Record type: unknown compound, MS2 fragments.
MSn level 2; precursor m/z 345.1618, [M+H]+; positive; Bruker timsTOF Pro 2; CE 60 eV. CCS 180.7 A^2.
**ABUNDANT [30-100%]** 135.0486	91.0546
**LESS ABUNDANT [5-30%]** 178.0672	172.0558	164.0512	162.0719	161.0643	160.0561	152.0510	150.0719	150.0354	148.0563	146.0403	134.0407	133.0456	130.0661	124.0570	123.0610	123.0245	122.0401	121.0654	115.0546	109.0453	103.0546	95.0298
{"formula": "C19H21FN2O3", "smiles": "COc1ccccc1CNC(=O)c1cc(F)ccc1N1CCOCC1"}
